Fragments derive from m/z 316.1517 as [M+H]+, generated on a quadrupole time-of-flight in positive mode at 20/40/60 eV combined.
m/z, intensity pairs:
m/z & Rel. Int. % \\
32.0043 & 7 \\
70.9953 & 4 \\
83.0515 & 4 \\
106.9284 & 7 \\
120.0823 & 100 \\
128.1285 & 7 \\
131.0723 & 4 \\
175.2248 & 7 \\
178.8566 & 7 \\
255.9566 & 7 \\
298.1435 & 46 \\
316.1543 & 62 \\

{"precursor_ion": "C16H21F3NO2+", "formula": "C16H20F3NO2", "groups": "amide, alcohol, benzene ring, trifluoromethyl", "name": "N-[4-(2-hydroxyethyl)phenyl]-2-(trifluoromethyl)cyclohexane-1-carboxamide", "smiles": "O=C(Nc1ccc(CCO)cc1)C1CCCCC1C(F)(F)F"}
